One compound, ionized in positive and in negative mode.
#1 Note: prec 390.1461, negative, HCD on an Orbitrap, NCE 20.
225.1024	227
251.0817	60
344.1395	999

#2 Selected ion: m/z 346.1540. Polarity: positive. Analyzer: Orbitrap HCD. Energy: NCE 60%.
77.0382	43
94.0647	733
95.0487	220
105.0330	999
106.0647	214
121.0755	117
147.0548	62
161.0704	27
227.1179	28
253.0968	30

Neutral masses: 345.1479 from 390.1461 as [M+HCOO]-; 345.1467 from 346.1540 as [M+H]+.
{"formula": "C21H19N3O2", "fragments": "from the [M+H]+ precursor, 147.0548 C8H7N2O+; 121.0755 C7H9N2+; 106.0647 C7H8N+; 105.0330 C7H5O+; 94.0647 C6H8N+", "smiles": "Cc1cc(NC(=O)Nc2ccccc2)ccc1NC(=O)c1ccccc1"}
